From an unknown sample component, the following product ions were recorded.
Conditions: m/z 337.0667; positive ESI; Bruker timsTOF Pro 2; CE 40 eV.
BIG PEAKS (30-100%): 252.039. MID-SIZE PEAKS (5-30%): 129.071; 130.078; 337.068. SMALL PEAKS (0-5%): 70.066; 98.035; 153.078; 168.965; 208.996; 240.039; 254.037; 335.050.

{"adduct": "[M+H]+", "formula": "C14H17BrN4O", "name": "5-{[4-(2-bromophenyl)piperidin-1-yl]methyl}-2,3-dihydro-1H-1,2,4-triazol-3-one", "smiles": "O=c1nc(CN2CCC(c3ccccc3Br)CC2)[nH][nH]1"}
